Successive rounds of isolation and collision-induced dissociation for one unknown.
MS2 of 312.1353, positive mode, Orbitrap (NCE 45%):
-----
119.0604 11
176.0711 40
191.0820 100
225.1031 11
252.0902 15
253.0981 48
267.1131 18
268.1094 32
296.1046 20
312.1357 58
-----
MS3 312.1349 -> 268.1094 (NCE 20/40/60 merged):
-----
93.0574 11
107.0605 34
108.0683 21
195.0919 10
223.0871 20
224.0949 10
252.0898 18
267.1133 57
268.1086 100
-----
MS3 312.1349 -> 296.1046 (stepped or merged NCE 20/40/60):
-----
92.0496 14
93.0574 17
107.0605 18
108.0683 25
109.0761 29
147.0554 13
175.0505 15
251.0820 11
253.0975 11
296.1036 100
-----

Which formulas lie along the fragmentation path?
C17H18N3O3+ -(CH4)-> C16H14N3O3+
{"adduct": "[M+H]+", "formula": "C17H17N3O3", "class": "Benzodiazepines", "smiles": "COc1cc2c(cc1OC)C(c1ccc(N)cc1)=NNC(=O)C2", "name": "CFM-2"}
